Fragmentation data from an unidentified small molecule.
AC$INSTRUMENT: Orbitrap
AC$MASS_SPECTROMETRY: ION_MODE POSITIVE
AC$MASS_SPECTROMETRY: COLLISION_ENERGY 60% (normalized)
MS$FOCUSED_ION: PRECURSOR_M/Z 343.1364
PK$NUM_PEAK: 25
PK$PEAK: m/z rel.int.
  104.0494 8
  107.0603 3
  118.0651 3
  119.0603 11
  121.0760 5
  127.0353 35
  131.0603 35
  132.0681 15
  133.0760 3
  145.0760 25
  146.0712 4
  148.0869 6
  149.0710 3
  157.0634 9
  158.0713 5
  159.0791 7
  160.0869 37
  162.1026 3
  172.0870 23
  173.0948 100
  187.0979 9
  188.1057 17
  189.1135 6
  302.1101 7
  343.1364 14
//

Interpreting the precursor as [M+H]+ gives M = 343.1364 - 1.0073, i.e. 342.1291 Da.
formula_candidates=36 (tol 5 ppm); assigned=C18H16F2N4O; error=-0.3 ppm; rdbe=12
Given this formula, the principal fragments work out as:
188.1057 C10H12N4+, loss of C8H5F2O
173.0948 C10H11N3+, loss of C8H6F2NO
172.0870 C10H10N3+, loss of C8H7F2NO
160.0869 C9H10N3+, loss of C9H7F2NO
132.0681 C8H8N2+, loss of C10H9F2N2O
131.0603 C8H7N2+, loss of C10H10F2N2O
127.0353 C7H5F2+, loss of C11H12N4O
Substructure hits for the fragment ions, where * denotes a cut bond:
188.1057 *NCc1ccnc(-c2cnn(C)c2)c1
173.0948 *Cc1ccnc(-c2cnn(C)c2)c1
172.0870 *Cc1ccnc(-c2cnn(C)c2)c1
160.0869 *c1ccnc(-c2cnn(C)c2)c1
The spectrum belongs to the C18H16F2N4O compound c1nn(C)cc1-c1cc(CNC(=O)Cc2ccc(F)cc2F)ccn1.
